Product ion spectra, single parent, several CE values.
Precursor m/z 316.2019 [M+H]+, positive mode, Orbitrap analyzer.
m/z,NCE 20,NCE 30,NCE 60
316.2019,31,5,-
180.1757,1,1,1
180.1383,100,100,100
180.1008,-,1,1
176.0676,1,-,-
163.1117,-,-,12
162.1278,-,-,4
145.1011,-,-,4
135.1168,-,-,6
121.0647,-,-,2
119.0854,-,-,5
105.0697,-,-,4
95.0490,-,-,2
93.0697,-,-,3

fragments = 180.1383 C11H18NO+; 163.1117 C11H15O+
formula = C18H25N3O2
class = Organic acids and derivatives > Carboxylic acids and derivatives > Amino acids, peptides, and analogues
smiles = N#CC1CC2CC2N1C(=O)C(N)C12CC3CC(CC(O)(C3)C1)C2
name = Saxagliptin
